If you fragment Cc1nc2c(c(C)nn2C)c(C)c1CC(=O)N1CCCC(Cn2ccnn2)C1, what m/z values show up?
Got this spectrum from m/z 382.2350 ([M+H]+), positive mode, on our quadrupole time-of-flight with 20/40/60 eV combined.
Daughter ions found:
188.1186:999 382.2358:710 216.1135:157 174.1029:79 98.0969:47 245.1402:33 146.0914:31
Collision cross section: 190.2
